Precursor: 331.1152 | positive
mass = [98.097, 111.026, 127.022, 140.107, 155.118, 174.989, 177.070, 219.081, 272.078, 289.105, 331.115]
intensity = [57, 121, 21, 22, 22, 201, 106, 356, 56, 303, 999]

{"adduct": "[M+H]+", "neutral_mass": "330.1072", "formula": "C14H22N2O3S2", "smiles": "c1c(S(=O)(=O)NCC2CCN(C(C)=O)CC2)sc(C)c1C", "instrument": "Bruker timsTOF Pro 2", "collision_energy": "20 eV", "ccs": "175.3"}
